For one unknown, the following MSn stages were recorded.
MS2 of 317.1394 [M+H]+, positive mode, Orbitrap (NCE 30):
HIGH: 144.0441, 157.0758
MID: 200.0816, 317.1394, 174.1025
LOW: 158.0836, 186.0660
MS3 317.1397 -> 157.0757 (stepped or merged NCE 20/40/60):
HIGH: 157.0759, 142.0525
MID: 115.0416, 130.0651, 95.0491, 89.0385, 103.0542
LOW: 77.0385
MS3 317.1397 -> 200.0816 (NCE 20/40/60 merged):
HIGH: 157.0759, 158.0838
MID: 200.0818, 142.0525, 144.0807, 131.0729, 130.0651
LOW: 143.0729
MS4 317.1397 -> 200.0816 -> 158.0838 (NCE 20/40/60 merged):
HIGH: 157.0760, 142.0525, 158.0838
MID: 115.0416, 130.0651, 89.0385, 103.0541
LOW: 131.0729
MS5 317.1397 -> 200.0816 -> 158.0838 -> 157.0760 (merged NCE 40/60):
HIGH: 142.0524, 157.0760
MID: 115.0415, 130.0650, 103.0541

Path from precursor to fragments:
C19H17N4O+ -(C9H8N2O)-> C10H9N2+
C19H17N4O+ -(C8H7N)-> C11H10N3O+ -(CNO)-> C10H10N2+ -(H)-> C10H9N2+
Write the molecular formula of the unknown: C19H16N4O
Molecular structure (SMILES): Cn1cc(C=NNC(=O)c2cccc3cc[nH]c23)c2ccccc21
